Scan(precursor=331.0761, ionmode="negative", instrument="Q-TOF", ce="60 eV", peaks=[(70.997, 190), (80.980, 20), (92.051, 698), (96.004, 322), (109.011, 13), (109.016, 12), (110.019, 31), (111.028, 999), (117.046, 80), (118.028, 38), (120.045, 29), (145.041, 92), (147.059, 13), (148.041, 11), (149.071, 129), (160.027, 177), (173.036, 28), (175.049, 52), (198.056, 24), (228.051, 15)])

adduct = [M-H]-
neutral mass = 332.0831
formula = C16H16N2O4S
fragments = 111.028 C6H7S-; 96.004 C5H4S-; 92.051 C6H6N-
smiles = Cc1cc(C(=O)Nc2cccc(C(=O)NCC(=O)O)c2)sc1C
